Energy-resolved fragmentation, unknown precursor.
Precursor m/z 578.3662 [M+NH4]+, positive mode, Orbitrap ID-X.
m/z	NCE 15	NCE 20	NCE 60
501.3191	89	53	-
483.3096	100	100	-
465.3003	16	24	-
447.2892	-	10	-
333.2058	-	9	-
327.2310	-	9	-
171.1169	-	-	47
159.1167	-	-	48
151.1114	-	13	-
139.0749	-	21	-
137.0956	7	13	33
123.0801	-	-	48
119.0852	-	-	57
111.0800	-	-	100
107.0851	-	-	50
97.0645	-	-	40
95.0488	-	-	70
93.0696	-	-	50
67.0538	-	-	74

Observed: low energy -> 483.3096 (C30H43O5+) base peak; high energy -> 111.0800 (C7H11O+) base peak.
Question: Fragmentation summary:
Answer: 501.3191 C30H45O6+; 483.3096 C30H43O5+; 465.3003 C30H41O4+; 171.1169 C13H15+; 159.1167 C12H15+; 151.1114 C10H15O+; 139.0749 C8H11O2+; 137.0956 C9H13O+
Question: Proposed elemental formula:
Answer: C32H48O8
Question: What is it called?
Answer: CUCURBITACIN Q1
Question: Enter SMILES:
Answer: CC(=O)OC(C)(C)C=CC(=O)C(C)(O)C1C(O)CC2(C)C3CC=C4C(CC(O)C(O)C4(C)C)C3(C)C(=O)CC12C
